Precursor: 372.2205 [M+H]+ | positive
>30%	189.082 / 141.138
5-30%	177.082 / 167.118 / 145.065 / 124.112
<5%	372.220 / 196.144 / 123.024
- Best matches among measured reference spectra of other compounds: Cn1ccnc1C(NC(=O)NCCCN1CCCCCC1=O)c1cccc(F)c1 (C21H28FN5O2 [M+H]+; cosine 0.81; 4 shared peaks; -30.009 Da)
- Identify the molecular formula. C20H26FN5O
- Top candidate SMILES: Cc1nn(-c2ccc(F)cc2)cc1CNC(=O)NC1CCN2CCCCC12
- Which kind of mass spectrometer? Orbitrap ID-X
- Collision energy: NCE 30%
